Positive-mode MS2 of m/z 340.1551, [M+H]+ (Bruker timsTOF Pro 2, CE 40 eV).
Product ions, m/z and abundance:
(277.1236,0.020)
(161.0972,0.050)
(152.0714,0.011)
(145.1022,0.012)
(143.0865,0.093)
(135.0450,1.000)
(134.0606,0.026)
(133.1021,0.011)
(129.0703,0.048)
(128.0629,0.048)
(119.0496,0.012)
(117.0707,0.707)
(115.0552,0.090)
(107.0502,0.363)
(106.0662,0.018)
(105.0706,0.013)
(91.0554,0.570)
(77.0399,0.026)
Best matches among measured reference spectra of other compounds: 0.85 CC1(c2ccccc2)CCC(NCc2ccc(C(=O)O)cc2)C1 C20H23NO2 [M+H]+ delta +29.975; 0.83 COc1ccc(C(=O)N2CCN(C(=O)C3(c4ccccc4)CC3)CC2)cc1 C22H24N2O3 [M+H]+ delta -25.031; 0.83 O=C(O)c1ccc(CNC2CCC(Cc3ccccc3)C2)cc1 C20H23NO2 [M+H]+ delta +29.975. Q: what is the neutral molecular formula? C20H21NO4. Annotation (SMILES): O=C(O)c1ccc(CNC(=O)C2CCC(Cc3ccccc3)O2)cc1. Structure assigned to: rac-4-({[(2R,5S)-5-benzyloxolan-2-yl]formamido}methyl)benzoic acid.
